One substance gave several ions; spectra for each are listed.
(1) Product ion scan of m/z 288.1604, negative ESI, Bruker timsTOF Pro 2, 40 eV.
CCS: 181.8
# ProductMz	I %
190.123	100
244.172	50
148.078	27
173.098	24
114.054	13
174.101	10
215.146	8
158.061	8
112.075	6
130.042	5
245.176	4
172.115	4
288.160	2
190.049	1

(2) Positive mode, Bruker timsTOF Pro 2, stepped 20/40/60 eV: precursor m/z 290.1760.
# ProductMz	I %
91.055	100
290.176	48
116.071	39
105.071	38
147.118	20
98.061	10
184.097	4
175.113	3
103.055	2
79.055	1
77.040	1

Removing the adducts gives 289.1677 from 288.1604 as [M-H]-; 289.1687 from 290.1760 as [M+H]+.
Formula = C17H23NO3
Fragments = from the [M-H]- precursor, 244.172 C16H22NO-; 215.146 C15H19O-; 190.123 C12H16NO-; 173.098 C12H13O-; 148.078 C9H10NO-
Smiles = CC(C)C(Cc1ccccc1)C(=O)N1CCC(C(=O)O)C1
